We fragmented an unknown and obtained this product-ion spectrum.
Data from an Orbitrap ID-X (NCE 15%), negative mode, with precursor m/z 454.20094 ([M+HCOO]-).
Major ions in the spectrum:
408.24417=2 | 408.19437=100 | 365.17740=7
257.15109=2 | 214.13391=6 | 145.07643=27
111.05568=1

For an [M+HCOO]- ion, the uncharged species has mass 454.20094 - 44.9982 = 409.2027 Da.
Of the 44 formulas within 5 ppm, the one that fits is C21H24FN7O (+0.2 ppm, RDBE 13).
Working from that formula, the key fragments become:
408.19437 C21H23FN7O-, loss of formic acid from the adduct (CH2O2)
145.07643 C9H9N2-, loss of C13H16FN5O3
Spectrum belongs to 4-[1-(3-ETHYLPHENYL)-1H-1,2,3,4-TETRAZOL-5-YL]-N-(3-FLUORO-4-METHYLPHENYL)PIPERAZINE-1-CARBOXAMIDE (C21H24FN7O); structure given as CCc1cccc(-n2nnnc2N2CCN(C(=O)Nc3ccc(C)c(F)c3)CC2)c1.
Caveat: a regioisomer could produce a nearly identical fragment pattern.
